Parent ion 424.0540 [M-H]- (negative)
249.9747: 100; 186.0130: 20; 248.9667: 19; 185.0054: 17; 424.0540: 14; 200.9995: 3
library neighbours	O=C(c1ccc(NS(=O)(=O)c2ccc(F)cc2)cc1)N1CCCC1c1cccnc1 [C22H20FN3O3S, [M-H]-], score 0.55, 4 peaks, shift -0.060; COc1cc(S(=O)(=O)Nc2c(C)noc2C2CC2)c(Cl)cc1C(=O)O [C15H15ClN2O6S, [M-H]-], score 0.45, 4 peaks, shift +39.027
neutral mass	425.0612
formula	C18H17ClFN3O4S
smiles	CC(=O)Nc1cc(F)c(S(=O)(=O)N2c3ccccc3NC(=O)C2(C)C)cc1Cl
instrument	Bruker timsTOF Pro 2
collision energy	20 eV
ccs	179.5
